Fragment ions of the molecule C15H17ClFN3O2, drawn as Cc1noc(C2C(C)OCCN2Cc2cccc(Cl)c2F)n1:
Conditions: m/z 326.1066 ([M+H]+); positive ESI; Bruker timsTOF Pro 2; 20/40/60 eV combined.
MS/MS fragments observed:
242.0748:65[C12H14ClFNO+] 212.0652:2[C11H12ClFN+] 143.0061:100[C7H5ClF+] 116.9905:4 108.0368:3[C7H5F+] 107.0293:12[C7H4F+]
